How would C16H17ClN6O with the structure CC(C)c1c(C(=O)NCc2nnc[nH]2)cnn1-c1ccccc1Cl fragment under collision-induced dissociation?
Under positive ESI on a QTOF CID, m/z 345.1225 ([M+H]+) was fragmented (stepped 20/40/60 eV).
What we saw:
<5%: 138.011 169.076 [C11H9N2+] 183.092 [C12H11N2+] 194.084 [C13H10N2+] 203.037 [C11H8ClN2+] 211.087 [C13H11N2O+] 232.039 | 5-30%: 197.071 [C12H9N2O+] 231.032 [C12H8ClN2O+] | >30%: 247.064 [C13H12ClN2O+]
Collision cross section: 184.1
